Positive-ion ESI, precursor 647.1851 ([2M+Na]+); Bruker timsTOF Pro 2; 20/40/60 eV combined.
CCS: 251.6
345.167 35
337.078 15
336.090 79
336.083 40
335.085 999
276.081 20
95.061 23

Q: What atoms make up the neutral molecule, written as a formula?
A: C14H20N2O2S2
Q: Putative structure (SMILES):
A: O=C(C1SCCc2sccc21)N1CCN(CCO)CC1
